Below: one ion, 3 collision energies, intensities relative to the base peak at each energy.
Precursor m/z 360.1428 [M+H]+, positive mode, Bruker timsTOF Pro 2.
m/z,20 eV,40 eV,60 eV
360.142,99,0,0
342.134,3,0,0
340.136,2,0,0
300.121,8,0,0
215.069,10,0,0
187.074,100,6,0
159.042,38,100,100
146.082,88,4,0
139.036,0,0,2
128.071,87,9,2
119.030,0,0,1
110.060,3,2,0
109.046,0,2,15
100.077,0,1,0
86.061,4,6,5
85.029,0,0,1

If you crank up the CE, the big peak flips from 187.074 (C10H10F3+) to 159.042 (C8H6F3+).
1. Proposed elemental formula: C17H20F3NO4
2. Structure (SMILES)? CC(Cc1cccc(C(F)(F)F)c1)C(=O)N1CCOC(CC(=O)O)C1
3. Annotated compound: 2-(4-{2-methyl-3-[3-(trifluoromethyl)phenyl]propanoyl}morpholin-2-yl)acetic acid
